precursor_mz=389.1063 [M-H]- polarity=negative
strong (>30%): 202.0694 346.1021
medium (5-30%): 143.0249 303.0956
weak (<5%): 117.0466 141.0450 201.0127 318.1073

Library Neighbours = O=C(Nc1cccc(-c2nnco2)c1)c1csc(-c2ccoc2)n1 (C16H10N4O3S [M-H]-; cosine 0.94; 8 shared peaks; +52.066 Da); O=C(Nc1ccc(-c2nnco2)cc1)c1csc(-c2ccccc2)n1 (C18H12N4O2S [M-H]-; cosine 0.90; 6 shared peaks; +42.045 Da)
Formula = C21H18N4O2S
Name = N-[3-(1,3,4-oxadiazol-2-yl)phenyl]-2-[4-(propan-2-yl)phenyl]-1,3-thiazole-4-carboxamide
Smiles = CC(C)c1ccc(-c2nc(C(=O)Nc3cccc(-c4nnco4)c3)cs2)cc1
Instrument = Bruker timsTOF Pro 2
Collision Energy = 40 eV
Ccs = 208.6
